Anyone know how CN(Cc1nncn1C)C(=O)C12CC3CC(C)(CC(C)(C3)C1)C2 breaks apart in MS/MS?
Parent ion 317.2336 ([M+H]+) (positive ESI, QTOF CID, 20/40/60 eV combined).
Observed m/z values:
m/z 163.1487=100.0 317.2346=63.0 107.0860=47.2 289.2392=20.1 91.0550=9.4 93.0706=5.7 121.1017=5.3 84.0565=4.9 105.0706=3.4 95.0863=2.9 81.0708=2.4 127.0984=2.4
Ion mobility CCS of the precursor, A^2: 183.4
